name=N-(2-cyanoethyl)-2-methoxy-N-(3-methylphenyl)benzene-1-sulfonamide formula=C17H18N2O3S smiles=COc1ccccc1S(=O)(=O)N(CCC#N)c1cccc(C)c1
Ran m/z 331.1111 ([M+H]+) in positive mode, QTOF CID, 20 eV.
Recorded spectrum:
m_z = [331.1109,292.0835,290.0848,225.0514,223.0543,205.0433,182.0275,175.0871,171.0115,164.0171,160.1000,159.0923,139.0215,121.0695,120.0811]
y = [103,20,213,25,303,31,36,85,131,21,1000,110,22,141,376]
Ion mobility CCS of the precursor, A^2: 173.2
